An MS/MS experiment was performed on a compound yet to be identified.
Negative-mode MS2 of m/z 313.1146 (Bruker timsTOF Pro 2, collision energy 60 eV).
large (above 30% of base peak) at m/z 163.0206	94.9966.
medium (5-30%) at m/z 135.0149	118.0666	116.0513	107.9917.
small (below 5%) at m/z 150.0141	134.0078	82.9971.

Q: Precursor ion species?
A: [M-H]-
Q: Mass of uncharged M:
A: 314.1201
Q: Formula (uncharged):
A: C16H18N4OS
Q: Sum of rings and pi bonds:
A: 10
Q: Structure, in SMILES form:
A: COCCc1ccccc1NCc1nc(-c2cccs2)n[nH]1
